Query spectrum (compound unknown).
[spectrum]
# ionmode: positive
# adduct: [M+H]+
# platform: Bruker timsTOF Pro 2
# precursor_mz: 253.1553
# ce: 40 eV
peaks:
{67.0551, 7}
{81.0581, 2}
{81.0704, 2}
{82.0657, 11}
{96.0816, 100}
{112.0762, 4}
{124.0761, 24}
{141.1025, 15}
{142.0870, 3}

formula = C13H20N2O3
groups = amide, alcohol, piperidine
smiles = NC(=O)CC1(O)CCCN(C(=O)C2CC=CC2)C1
